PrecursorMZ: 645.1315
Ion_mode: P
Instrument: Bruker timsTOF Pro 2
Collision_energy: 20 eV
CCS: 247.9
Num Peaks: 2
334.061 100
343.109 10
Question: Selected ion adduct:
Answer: [2M+Na]+
Question: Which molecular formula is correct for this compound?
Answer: C16H10FN3O3
